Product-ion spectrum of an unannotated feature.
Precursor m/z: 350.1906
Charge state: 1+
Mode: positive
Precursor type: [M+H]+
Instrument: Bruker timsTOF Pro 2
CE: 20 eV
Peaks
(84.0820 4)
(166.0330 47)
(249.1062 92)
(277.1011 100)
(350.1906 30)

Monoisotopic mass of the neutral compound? 349.1824. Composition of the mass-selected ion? C18H28N3O2S+. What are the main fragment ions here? 277.1011 C14H17N2O2S+, 249.1062 C13H17N2OS+, 166.0330 C8H8NOS+, 84.0820 C5H10N+. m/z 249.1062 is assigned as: C13H17N2OS+. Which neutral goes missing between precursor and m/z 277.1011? C4H11N. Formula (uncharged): C18H27N3O2S. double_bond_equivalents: 7. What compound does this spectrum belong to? N-tert-butyl-1-[6-(ethylsulfanyl)pyridine-3-carbonyl]piperidine-2-carboxamide. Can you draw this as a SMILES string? CCSc1ccc(C(=O)N2CCCCC2C(=O)NC(C)(C)C)cn1.
